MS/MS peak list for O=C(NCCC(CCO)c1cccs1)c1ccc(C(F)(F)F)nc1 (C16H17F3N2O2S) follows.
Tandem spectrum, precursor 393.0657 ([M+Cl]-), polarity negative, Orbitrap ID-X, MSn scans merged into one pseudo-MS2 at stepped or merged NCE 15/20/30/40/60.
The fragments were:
357.089 ... 999 = C16H16F3N2O2S-
146.022 ... 717 = C6H3F3N-
41.998 ... 423 = CNO-
393.065 ... 315
68.996 ... 134 = CF3-
215.129 ... 95
76.019 ... 55 = C5H2N-
189.028 ... 44
347.007 ... 28
125.043 ... 24 = C7H9S-
